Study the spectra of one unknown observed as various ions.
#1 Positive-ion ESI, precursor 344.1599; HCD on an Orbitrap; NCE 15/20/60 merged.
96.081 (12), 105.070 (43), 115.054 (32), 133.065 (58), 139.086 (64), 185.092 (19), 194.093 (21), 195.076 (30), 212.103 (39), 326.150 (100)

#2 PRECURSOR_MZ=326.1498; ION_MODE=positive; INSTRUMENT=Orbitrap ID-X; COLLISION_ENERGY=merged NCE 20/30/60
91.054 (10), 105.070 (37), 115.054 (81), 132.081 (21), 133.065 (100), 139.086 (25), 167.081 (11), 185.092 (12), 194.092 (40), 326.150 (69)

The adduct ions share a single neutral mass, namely 343.1526 from 344.1599 as [M+H]+, 343.1531 from 326.1498 as [M+H-H2O]+.
1. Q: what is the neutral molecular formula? C18H21N3O4
2. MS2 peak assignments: from the [M+H-H2O]+ precursor, 194.092 C9H12N3O2+; 139.086 C7H11N2O+; 133.065 C9H9O+; 115.054 C9H7+; 105.070 C8H9+
3. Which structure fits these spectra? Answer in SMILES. O=C(CN1C(=O)NC2(CCCC2)C1=O)NC1c2ccccc2CC1O
